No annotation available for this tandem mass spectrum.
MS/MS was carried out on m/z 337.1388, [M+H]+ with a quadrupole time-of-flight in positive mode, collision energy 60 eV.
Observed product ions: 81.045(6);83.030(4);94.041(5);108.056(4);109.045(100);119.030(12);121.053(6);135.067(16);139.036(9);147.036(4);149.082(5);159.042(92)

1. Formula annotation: C15H15F3N6
2. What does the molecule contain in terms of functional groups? aniline nitrogen, benzene ring, pyrimidine, trifluoromethyl
3. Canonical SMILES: C(C)N(Cc1ccc(C(F)(F)F)cc1)c1ncnc2c1nnn2C
4. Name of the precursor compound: N-ethyl-3-methyl-N-{[4-(trifluoromethyl)phenyl]methyl}-3H-[1,2,3]triazolo[4,5-d]pyrimidin-7-amine
